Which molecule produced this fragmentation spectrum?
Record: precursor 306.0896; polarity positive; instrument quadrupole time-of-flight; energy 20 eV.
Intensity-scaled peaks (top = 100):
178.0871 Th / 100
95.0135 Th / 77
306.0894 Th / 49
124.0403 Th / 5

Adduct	[M+H]+
Formula	C16H16ClNO3
Smiles	O=C(c1ccoc1)N1CCC(Oc2ccccc2Cl)CC1
